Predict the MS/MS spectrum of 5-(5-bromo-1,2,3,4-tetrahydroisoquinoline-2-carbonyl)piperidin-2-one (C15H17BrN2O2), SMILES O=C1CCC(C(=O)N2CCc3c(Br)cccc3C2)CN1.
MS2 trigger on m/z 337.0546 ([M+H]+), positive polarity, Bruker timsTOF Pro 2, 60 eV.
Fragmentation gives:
77.0400 (32.5) C6H5+
98.0606 (27.0) C5H8NO+
103.0549 (39.3) C8H7+
116.0629 (100.0) C9H8+
132.0808 (51.9) C9H10N+
159.0690 (28.6) C10H9NO+
191.0434 (95.0)
212.0061 (35.0) C9H11BrN+
